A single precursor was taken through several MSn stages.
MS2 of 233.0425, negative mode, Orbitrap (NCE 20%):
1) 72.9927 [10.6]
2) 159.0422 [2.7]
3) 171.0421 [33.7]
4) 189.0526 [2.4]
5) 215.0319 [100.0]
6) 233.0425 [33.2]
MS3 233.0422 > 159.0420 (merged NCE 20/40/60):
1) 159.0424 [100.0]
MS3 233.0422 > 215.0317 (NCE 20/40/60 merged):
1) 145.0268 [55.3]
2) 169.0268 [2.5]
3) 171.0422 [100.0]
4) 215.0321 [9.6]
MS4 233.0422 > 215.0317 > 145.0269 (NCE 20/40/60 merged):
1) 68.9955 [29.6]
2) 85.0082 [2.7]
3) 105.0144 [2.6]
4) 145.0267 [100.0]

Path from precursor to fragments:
C10H8F3O3- -(C2H2O3)-> C8H6F3-
C10H8F3O3- -(H2O)-> C10H6F3O2- -(C3H2O2)-> C7H4F3-
1. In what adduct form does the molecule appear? [M-H]-
2. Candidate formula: C10H9F3O3
3. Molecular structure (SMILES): O=C(O)C(O)Cc1cccc(C(F)(F)F)c1
